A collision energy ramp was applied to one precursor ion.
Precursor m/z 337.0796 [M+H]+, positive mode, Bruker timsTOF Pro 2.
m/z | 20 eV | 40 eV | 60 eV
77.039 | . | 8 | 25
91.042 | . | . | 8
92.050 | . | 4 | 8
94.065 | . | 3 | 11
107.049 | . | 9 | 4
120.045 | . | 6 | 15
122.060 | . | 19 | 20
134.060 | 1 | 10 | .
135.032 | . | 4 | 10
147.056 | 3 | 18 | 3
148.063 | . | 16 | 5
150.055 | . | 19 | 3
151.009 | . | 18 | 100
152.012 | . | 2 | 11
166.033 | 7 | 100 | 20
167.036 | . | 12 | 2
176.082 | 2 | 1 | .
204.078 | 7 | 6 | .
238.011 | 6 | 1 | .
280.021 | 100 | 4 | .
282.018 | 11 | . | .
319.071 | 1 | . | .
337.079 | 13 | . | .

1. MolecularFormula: C14H16N4O2S2
2. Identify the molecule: N-cyclopropyl-2-({5-[(2-methoxyphenyl)amino]-1,3,4-thiadiazol-2-yl}sulfanyl)acetamide
3. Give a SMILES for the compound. COc1ccccc1Nc1nnc(SCC(=O)NC2CC2)s1
